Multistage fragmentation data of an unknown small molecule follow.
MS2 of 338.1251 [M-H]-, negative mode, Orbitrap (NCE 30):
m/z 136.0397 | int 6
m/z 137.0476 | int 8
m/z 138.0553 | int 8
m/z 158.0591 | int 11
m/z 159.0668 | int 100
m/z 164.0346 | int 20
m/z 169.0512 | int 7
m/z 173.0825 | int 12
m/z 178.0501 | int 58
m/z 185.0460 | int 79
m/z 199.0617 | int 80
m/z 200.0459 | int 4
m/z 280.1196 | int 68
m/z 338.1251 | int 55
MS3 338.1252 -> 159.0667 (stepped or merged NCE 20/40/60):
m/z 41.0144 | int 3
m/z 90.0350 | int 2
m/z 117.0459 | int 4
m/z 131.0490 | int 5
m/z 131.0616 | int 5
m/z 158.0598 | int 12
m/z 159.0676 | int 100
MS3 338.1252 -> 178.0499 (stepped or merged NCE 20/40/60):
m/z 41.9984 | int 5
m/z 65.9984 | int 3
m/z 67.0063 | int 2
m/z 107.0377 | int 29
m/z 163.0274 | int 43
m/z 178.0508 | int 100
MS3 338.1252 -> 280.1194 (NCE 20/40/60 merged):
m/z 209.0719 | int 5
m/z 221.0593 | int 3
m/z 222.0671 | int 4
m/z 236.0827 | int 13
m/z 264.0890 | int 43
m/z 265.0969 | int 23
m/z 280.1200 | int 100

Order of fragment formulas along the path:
C17H16N5O3- -(C9H9NO3)-> C8H7N4-
C17H16N5O3- -(C8H8N4)-> C9H8NO3-
C17H16N5O3- -(C2H2O2)-> C15H14N5O-
Question: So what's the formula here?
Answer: C17H17N5O3
Question: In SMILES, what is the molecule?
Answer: COc1cn(CC(=O)Nc2cccc(-c3ncn[nH]3)c2)c(C)cc1=O
